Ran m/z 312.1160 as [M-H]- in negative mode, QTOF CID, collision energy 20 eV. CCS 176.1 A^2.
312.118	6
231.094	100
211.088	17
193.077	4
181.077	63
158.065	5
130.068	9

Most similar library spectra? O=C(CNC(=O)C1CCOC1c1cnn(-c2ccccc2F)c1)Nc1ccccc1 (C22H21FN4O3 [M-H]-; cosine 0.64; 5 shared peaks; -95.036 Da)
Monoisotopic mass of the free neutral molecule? 313.1227
Formula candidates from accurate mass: C10H16FN9S (-0.2 ppm), C11H22Cl2FN5 (-1.1 ppm), C17H16FN3O2 (+2.0 ppm), C10H21F2N5S2 (+8.4 ppm), C15H15F4N3 (+9.8 ppm); 35 CHNOPSFCl formulas within 10 ppm
Give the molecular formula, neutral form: C17H16FN3O2
MS2 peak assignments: 231.094 C13H12FN2O-, 211.088 C13H11N2O-, 193.077 C13H9N2-, 181.077 C12H9N2-
Connectivity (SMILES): C#CCNC(=O)C1CCOC1c1cnn(-c2ccccc2F)c1
